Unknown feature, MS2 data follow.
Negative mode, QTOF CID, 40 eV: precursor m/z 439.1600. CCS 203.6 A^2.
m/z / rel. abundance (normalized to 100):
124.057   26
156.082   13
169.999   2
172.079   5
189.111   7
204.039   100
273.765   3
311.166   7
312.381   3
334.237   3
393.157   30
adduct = [M+HCOO]-
formula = C19H21F3N4O2
smiles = COc1ccc2c(c1)C1(CC1)CN(C(=O)NCc1cn(C)nc1C(F)(F)F)C2
